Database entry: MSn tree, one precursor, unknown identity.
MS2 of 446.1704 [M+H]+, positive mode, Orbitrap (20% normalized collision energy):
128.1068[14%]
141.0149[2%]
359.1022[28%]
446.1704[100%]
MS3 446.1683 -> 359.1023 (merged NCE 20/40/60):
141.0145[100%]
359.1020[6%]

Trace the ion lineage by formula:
C23H26F2N3O2S+ -(C4H9NO)-> C19H17F2N2OS+
FORMULA: C23H25F2N3O2S
SMILES: Cc1ccc(C)c2sc(N(CCCN3CCOCC3)C(=O)c3ccc(F)cc3F)nc12
